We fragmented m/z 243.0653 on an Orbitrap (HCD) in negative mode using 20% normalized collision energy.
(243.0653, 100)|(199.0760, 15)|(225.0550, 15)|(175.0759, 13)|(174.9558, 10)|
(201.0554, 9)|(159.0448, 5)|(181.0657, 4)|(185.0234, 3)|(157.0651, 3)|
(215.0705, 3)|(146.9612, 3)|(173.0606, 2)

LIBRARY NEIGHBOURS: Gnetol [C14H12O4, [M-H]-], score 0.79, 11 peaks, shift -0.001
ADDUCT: [M-H]-
FORMULA: C14H12O4
FRAGMENTS: 225.0550 C14H9O3-, 199.0760 C13H11O2-, 181.0657 C13H9O-
RDBE: 9
SMILES: Oc1cc(O)cc(C=Cc2ccc(O)cc2O)c1
NAME: Oxyresveratrol
